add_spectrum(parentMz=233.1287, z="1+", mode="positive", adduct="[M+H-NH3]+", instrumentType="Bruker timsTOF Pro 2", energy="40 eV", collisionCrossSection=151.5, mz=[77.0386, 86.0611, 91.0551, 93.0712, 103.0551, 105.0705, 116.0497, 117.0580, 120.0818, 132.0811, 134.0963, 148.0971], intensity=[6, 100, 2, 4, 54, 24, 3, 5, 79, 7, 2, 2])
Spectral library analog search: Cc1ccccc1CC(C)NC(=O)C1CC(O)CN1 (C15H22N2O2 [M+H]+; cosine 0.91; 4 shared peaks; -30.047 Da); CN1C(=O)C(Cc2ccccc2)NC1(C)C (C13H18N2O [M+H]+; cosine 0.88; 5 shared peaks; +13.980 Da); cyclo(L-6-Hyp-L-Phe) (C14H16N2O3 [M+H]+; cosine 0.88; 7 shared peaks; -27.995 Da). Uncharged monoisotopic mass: 249.1477. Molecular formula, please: C13H19N3O2. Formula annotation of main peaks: 132.0811 C9H10N+, 120.0818 C8H10N+, 117.0580 C8H7N+, 105.0705 C8H9+, 103.0551 C8H7+, 93.0712 C7H9+, 86.0611 C4H8NO+, 77.0386 C6H5+. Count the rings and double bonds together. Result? 6. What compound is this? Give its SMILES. N1CCOCC1C(=O)NCC(N)c1ccccc1.
